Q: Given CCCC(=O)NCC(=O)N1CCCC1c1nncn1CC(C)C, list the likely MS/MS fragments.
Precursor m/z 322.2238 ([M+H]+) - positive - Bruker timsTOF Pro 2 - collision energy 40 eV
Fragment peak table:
{"x": [195.161,179.093,178.134,139.098,126.103,100.076,70.065,70.040], "rel": [5,4,2,5,100,2,22,33]}
CCS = 174.9
